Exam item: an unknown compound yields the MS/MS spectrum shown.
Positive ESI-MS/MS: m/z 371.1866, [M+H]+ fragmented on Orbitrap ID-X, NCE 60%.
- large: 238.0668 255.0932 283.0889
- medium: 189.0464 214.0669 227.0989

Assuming [M+H]+, what neutral mass results? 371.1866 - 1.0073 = 370.1793 Da.
5 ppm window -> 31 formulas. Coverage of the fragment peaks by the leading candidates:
C13H31N4O4PS -2.8 ppm, 93%
C20H23FN4O2 -3.2 ppm, 100%
C14H31ClN4O3S -3.3 ppm, 93%
C11H25F2N8O2P -3.5 ppm, 77%
C12H25ClF2N8O -4.0 ppm, 87%
Best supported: C20H23FN4O2, mass error -3.2 ppm, RDBE 11.
Assign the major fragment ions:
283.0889 C16H12FN2O2+, loss of C4H12N2
255.0932 C15H12FN2O+, loss of C5H12N2O
238.0668 C15H9FNO+, loss of C5H15N3O
227.0989 C14H12FN2+, loss of C6H12N2O2
Substructure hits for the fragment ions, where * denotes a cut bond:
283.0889 *C(=O)c1c(C)[nH]c(C=C2C(=O)Nc3ccc(F)cc32)c1C
255.0932 *c1c(C)[nH]c(C=C2C(=O)Nc3ccc(F)cc32)c1C
Compound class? Indoles and derivatives / Indolines
The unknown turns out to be N-Desethyl Sunitinib; its formula is C20H23FN4O2 and its SMILES is CCNCCNC(=O)c1c(C)[nH]c(C=C2C(=O)Nc3ccc(F)cc32)c1C.
